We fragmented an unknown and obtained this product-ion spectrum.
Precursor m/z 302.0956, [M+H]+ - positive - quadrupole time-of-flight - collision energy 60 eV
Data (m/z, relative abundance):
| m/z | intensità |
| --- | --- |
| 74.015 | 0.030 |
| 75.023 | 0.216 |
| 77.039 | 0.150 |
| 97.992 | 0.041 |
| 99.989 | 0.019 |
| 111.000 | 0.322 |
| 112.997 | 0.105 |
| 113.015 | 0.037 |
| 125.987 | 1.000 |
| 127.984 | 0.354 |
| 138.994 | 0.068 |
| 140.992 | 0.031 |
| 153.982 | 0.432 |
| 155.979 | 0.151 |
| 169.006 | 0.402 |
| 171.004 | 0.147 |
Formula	C14H17ClFNO3
Smiles	COc1cccc(Cl)c1C(=O)N1CCCC(F)(CO)C1
Name	[1-(2-chloro-6-methoxybenzoyl)-3-fluoropiperidin-3-yl]methanol
